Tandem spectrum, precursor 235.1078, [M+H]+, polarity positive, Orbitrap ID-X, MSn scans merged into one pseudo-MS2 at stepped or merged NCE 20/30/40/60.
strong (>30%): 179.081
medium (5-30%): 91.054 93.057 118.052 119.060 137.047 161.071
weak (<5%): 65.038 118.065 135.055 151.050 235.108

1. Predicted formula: C12H14N2O3
2. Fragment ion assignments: 179.081 C9H11N2O2+; 161.071 C9H9N2O+; 93.057 C6H7N+
3. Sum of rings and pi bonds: 7
4. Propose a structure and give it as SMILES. CC1Nc2ccc(C(=O)O)cc2NC(=O)C1C
